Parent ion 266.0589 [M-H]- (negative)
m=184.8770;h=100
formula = C13H14ClNO3
instrument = Orbitrap ID-X
collision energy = 60% (normalized)
